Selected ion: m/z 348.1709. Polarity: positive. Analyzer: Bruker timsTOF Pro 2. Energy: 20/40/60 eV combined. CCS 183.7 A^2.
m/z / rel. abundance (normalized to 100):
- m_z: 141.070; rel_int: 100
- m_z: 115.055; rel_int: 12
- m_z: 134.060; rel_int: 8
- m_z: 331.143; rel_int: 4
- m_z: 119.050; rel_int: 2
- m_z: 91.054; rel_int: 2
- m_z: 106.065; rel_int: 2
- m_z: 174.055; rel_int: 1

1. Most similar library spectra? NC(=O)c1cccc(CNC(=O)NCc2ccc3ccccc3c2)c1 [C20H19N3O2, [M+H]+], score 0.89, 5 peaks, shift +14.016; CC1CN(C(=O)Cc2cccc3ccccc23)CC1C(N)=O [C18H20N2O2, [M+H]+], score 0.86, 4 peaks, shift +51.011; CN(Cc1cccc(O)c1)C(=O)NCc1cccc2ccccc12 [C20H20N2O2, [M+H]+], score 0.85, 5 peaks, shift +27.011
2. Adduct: [M+H]+
3. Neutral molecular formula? C21H21N3O2
4. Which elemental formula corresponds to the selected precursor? C21H22N3O2+
5. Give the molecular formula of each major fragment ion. 331.143 C21H19N2O2+; 141.070 C11H9+; 134.060 C8H8NO+
6. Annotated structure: CN(Cc1cccc(C(N)=O)c1)C(=O)NCc1ccc2ccccc2c1
